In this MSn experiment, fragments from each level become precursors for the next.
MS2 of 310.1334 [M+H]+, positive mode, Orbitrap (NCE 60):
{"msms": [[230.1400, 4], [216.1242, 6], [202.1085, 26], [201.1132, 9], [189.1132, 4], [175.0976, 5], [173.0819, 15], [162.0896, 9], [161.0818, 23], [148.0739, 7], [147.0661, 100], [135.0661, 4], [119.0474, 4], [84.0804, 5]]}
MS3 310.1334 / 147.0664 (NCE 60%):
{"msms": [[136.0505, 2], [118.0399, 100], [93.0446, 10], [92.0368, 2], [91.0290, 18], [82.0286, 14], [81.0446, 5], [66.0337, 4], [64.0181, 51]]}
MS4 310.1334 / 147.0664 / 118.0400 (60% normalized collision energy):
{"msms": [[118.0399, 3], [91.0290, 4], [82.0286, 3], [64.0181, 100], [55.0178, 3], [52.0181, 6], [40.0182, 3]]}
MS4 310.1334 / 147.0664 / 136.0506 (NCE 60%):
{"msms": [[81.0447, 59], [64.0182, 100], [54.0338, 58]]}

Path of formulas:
C13H20N5O2S+, minus C6H13NO2S gives C7H7N4+, minus CH3N gives C6H4N3+
formula: C13H19N5O2S
smiles: O=S(C)(=O)N(C)C1CCN(c2ncnc3[nH]ccc23)CC1
